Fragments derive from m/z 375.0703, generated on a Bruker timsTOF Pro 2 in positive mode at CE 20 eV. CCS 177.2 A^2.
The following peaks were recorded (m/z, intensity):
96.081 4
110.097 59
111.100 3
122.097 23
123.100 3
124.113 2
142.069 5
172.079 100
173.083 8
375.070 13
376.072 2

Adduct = [M+H]+
Formula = C16H20Cl2N2O2S
Smiles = O=C(Cc1c(Cl)cccc1Cl)N=S1(=O)CCCC2(CCCN2)C1
Name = 2-(2,6-dichlorophenyl)-N-{7-oxo-7lambda6-thia-1-azaspiro[4.5]decan-7-ylidene}acetamide
